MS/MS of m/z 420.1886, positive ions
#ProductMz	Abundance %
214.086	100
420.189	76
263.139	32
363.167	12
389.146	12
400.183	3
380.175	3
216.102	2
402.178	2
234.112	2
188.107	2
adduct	[M+H]+
candidate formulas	C19H28ClF6N (-0.3 ppm), C22H24F3N3O2 (-1.8 ppm), C19H25N5O6 (+2.0 ppm); 65 CHNOPSFCl formulas within 5 ppm
formula	C22H24F3N3O2
groups	amide; urea; benzene ring; piperidine; trifluoromethyl
smiles	CNC(=O)N1CCCC(c2cccc(C(=O)NCc3ccc(C(F)(F)F)cc3)c2)C1
name	N-METHYL-3-[3-({[4-(TRIFLUOROMETHYL)PHENYL]METHYL}CARBAMOYL)PHENYL]PIPERIDINE-1-CARBOXAMIDE
instrument	Orbitrap ID-X
collision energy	NCE 20%
